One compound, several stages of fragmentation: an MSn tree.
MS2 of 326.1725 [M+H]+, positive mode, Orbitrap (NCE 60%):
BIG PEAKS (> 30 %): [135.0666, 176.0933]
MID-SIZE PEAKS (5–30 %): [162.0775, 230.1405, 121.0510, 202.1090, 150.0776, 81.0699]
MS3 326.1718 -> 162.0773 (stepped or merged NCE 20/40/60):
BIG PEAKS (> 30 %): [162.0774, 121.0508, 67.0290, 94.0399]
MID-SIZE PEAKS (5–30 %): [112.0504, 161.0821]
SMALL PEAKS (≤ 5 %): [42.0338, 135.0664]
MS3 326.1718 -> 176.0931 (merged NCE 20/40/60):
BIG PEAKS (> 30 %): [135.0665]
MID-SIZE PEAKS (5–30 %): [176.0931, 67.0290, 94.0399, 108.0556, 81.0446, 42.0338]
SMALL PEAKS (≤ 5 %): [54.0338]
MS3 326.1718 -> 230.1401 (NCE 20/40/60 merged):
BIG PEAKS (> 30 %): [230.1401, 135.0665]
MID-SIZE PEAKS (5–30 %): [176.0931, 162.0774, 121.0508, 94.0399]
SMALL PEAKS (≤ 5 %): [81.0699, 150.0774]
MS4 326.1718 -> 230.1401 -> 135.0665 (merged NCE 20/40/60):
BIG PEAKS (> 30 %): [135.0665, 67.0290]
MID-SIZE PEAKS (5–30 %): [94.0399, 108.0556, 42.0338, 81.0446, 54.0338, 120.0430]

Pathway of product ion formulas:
C16H20N7O+ -(C9H12N2O)-> C7H8N5+
C16H20N7O+ -(C8H10N2O)-> C8H10N5+
C16H20N7O+ -(C4H4N2O)-> C12H16N5+ -(C6H9N)-> C6H7N4+
Assigned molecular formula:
C16H19N7O
Can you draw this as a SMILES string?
Cc1nnc2c(N3CCCC(COc4ncccn4)C3)nccn12
